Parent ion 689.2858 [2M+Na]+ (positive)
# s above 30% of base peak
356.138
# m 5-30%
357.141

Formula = C20H19N3O2
Fragments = 356.138 C20H19N3NaO2+
Instrument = Bruker timsTOF Pro 2
Collision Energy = 40 eV
Ccs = 276.2
